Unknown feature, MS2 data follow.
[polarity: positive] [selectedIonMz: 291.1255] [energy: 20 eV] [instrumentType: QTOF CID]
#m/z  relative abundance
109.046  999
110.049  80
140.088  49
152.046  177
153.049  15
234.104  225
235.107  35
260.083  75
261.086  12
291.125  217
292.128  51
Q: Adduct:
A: [M+H]+
Q: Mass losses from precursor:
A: CH5N (methylamine) to 260.083
Q: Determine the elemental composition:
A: C14H15FN4O2
Q: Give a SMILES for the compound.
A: COc1cc(NC(=O)N(C)Cc2ccc(F)cc2)ncn1
